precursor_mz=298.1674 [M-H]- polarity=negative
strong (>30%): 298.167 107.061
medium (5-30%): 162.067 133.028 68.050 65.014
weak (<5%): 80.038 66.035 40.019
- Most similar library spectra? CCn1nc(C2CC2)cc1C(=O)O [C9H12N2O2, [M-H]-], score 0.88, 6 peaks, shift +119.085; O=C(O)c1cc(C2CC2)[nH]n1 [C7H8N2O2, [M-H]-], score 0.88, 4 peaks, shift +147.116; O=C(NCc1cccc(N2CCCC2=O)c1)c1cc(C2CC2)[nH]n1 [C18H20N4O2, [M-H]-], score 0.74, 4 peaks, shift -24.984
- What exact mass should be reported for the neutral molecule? 299.1746
- Formula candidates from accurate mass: C16H21N5O (+0.2 ppm), C16H29NS2 (+1.8 ppm), C13H22FN5O2 (-3.6 ppm), C11H21F4N5 (+4.6 ppm); 8 CHNOPSFCl formulas within 5 ppm
- What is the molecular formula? C16H21N5O
- Suggested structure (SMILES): CCCc1nccnc1NC(=O)c1cc(C2CC2)nn1CC
- Instrument: Orbitrap ID-X, MSn scans merged into one pseudo-MS2
- Collision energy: merged NCE 20/40/45/60
